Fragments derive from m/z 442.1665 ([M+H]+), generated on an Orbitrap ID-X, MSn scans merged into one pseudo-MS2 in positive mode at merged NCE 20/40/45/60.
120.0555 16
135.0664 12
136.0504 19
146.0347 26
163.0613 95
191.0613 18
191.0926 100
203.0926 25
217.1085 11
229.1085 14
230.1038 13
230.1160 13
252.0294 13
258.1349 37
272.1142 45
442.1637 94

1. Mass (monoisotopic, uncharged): 441.1601
2. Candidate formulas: C25H20FN5O2 (-2.0 ppm), C19H34Cl2NO4P (-2.3 ppm), C14H30F3N3O5S2 (+3.0 ppm), C14H25F2N7O5S (-3.1 ppm), C22H21F2N5O3 (-4.6 ppm); 100 CHNOPSFCl formulas within 5 ppm
3. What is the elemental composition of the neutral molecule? C25H20FN5O2
4. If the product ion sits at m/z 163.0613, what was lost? C18H14FNO
5. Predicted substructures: amide, benzene ring, pyrazole, pyrimidine, aryl fluoride
6. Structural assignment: O=C(NCCn1ncc2c(=O)n(Cc3ccc(F)cc3)cnc21)c1cccc2ccccc12
